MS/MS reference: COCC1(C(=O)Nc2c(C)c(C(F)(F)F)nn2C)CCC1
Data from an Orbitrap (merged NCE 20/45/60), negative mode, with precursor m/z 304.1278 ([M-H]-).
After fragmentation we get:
Major, >30% at m/z 304.1278 [C13H17F3N3O2-].
Moderate, 5-30% at m/z 276.0961 [C11H13F3N3O2-], 246.0858 [C10H11F3N3O-], 178.0596 [C6H7F3N3-], 84.0087.
Minor, <5% at m/z 261.0725 [C10H10F3N3O2-], 246.0495 [C9H7F3N3O2-], 216.0751 [C9H9F3N3-], 41.9982 [CNO-].
